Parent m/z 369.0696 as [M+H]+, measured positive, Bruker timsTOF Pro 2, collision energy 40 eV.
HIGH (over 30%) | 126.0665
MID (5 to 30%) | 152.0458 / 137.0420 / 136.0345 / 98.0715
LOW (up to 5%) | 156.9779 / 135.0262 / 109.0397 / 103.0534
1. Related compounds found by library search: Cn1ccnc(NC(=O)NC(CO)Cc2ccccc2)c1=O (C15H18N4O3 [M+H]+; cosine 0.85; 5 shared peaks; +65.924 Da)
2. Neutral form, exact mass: 368.0613
3. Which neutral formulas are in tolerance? C11H17N2O10P (+0.7 ppm), C17H15F3N2S2 (-1.5 ppm), C14H16N4O4S2 (+2.8 ppm), C13H9N10O2P (-6.6 ppm); 177 CHNOPSFCl formulas within 10 ppm
4. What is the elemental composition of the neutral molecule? C14H16N4O4S2
5. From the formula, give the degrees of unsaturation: 9
6. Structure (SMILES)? CC1CC(NC(=O)Nc2nccn(C)c2=O)c2ccsc2S1(=O)=O
